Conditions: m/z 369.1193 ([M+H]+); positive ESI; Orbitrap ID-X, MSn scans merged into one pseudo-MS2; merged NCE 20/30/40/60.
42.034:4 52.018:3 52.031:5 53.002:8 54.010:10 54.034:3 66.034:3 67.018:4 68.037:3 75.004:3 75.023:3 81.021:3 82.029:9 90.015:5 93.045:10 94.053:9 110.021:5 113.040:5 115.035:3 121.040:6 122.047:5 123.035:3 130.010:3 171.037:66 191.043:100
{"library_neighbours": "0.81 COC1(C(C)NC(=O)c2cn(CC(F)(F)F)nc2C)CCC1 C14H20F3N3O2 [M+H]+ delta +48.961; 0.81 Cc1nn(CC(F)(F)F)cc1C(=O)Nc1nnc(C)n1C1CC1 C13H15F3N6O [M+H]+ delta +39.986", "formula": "C13H19F3N4O3S", "fragments": "191.043 C7H6F3N2O+, 171.037 C7H5F2N2O+, 93.045 C5H5N2+", "rdbe": "5", "smiles": "Cc1nn(CC(F)(F)F)cc1C(=O)N1CCCC(CS(N)(=O)=O)C1"}
